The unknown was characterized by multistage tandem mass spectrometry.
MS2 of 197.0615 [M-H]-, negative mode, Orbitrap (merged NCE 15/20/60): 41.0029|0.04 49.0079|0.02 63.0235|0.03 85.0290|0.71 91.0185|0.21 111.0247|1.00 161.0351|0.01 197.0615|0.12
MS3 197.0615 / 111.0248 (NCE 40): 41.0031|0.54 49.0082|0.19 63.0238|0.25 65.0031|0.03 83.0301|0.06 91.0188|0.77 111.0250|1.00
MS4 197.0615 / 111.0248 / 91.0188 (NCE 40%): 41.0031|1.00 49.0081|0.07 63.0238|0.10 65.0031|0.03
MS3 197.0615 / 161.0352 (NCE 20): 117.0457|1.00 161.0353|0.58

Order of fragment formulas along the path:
C10H10FO3-, minus C4H6O2 gives C6H4FO-, minus FH gives C6H3O-
{"formula": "C10H11FO3", "smiles": "CC(C)(Oc1ccc(F)cc1)C(=O)O"}
